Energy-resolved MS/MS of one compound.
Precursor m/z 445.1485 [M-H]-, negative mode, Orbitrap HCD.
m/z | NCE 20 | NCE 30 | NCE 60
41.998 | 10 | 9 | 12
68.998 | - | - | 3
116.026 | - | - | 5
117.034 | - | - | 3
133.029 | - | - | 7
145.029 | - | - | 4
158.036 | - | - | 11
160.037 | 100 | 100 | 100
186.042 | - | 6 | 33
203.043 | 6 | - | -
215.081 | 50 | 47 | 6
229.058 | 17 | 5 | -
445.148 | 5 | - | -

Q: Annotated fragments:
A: 215.081 C10H10F3N2-, 41.998 CNO-
Q: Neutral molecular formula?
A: C22H21F3N4O3
Q: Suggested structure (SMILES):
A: CCOc1ccc(-c2ccc(=O)n(CCNC(=O)Nc3ccc(C(F)(F)F)cc3)n2)cc1
